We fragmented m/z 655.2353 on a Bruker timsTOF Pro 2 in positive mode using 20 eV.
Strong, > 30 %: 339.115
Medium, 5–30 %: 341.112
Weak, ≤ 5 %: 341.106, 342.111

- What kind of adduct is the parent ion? [2M+Na]+
- Chemical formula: C17H20N2O2S
